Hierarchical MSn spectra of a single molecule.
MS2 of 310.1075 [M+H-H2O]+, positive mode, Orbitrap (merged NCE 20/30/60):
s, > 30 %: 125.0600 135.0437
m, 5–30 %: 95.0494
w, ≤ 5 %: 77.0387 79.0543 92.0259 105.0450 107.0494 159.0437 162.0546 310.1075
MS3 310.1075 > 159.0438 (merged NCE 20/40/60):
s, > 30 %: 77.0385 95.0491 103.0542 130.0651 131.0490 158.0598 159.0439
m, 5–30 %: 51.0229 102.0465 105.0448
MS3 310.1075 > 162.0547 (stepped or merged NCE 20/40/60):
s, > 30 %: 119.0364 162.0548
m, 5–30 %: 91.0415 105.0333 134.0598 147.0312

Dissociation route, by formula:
C18H16NO4+ -(C8H9NO2)-> C10H7O2+
C18H16NO4+ -(C9H8O2)-> C9H8NO2+
formula: C18H17NO5
smiles: O(C)c1cccc(C(=O)NCC(O)c2ccc(-c3ccco3)o2)c1
